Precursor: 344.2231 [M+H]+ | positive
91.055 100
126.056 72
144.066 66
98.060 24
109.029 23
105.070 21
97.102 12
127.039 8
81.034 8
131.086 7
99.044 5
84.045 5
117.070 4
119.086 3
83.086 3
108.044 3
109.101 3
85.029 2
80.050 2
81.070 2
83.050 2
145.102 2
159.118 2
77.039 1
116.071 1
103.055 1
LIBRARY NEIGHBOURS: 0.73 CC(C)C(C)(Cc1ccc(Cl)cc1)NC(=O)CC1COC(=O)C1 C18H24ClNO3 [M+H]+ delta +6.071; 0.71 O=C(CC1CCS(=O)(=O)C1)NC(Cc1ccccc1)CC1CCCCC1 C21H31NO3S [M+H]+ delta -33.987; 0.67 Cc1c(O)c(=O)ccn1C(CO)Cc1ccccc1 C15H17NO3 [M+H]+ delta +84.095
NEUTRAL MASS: 343.2147
FORMULA: C21H29NO3
PRECURSOR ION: C21H30NO3+
FRAGMENTS: 144.066 C6H10NO3+; 127.039 C6H7O3+; 126.056 C6H8NO2+; 109.029 C6H5O2+; 105.070 C8H9+; 98.060 C5H8NO+; 97.102 C7H13+; 91.055 C7H7+
DIAGNOSTIC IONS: 91.055 = benzyl/tropylium
SMILES: O=C(CC1COC(=O)C1)NC(Cc1ccccc1)CC1CCCCC1
INSTRUMENT: Bruker timsTOF Pro 2
COLLISION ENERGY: 40 eV
